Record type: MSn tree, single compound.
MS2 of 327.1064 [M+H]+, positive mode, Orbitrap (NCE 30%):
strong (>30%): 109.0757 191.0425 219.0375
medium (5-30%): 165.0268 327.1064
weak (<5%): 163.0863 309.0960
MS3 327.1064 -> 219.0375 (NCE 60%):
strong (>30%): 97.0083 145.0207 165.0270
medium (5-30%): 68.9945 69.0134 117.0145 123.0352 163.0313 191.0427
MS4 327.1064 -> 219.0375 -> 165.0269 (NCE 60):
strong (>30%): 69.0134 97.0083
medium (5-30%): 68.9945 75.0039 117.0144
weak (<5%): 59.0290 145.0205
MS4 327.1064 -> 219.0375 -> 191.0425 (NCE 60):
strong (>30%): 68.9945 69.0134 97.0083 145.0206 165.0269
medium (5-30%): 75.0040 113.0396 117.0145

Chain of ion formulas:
C14H14F3N4O2+ -(C6H8N2)-> C8H6F3N2O2+ -(C3H2O)-> C5H4F3N2O+
C14H14F3N4O2+ -(C6H8N2)-> C8H6F3N2O2+ -(CO)-> C7H6F3N2O+
Q: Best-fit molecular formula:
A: C14H13F3N4O2
Q: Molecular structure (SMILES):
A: Cc1ccc(NC(=O)C(C)n2nc(C(F)(F)F)ccc2=O)nc1
